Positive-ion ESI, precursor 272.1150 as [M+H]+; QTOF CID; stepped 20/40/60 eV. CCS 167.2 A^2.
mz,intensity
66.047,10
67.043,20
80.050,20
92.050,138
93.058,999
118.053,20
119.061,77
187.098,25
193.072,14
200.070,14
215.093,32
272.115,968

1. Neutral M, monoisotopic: 271.1069
2. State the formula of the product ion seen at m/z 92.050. C6H6N+
3. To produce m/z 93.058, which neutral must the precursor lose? C7H7N4O2
4. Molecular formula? C13H13N5O2
5. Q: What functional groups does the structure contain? pyridine; imidazole; pyrimidine
6. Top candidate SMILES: Cn1c(=O)c2c(ncn2Cc2ccncc2)n(C)c1=O
7. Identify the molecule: 1,3-dimethyl-7-[(pyridin-4-yl)methyl]-2,3,6,7-tetrahydro-1H-purine-2,6-dione
